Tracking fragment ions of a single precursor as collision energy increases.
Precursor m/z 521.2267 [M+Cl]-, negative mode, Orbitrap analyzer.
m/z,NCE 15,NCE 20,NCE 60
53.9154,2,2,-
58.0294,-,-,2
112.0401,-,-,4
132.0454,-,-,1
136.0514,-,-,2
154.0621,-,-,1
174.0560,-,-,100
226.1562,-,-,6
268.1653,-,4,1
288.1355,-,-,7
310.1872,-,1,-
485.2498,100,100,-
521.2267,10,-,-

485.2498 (C24H33N6O5-) rules the low-energy spectrum, and 174.0560 (C10H8NO2-) rules the high-energy one.
1. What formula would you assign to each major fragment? 485.2498 C24H33N6O5-; 174.0560 C10H8NO2-
2. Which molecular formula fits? C24H34N6O5
3. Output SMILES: CC(=O)NC(CC(C)C)C(=O)NC(CCCN=C(N)N)C(=O)Nc1ccc2c(C)cc(=O)oc2c1
4. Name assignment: Ac-Leu-Arg-AMC
